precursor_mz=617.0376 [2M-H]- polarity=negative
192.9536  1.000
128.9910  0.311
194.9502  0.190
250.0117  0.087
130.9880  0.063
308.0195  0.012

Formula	C11H13ClFNO4S
Fragments	128.9910 C6H3ClF-
Groups	carboxylic acid, sulfonamide, benzene ring, aryl fluoride, aryl chloride
Smiles	CCCN(CC(=O)O)S(=O)(=O)c1ccc(F)c(Cl)c1
Instrument	Bruker timsTOF Pro 2
Collision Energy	60 eV
Ccs	239.0
